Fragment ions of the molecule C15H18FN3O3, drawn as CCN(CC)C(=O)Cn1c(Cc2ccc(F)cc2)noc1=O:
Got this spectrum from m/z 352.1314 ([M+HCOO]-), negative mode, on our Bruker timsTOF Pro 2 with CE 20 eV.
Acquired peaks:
30-100%: m/z 114.093 [C6H12NO-] / 148.045 [C8H5FN2-] / 242.128 [C14H16N3O-] / 262.137 [C14H17FN3O-]
5-30%: m/z 263.021
